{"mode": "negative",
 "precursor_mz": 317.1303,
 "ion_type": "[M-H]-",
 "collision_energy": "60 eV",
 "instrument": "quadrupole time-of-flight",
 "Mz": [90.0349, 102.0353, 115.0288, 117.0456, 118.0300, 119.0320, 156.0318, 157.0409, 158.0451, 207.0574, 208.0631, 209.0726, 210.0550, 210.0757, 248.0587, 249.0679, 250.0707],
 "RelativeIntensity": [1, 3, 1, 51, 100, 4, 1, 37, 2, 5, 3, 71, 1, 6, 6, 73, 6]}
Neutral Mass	318.1368
Precursor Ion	C20H17N2O2-
Formula	C20H18N2O2
Rdbe	13
Smiles	O=C(CC1C=CCC1)Nc1ccc(-c2nc3ccccc3o2)cc1
Name	N-[4-(1,3-benzoxazol-2-yl)phenyl]-2-(cyclopent-2-en-1-yl)acetamide
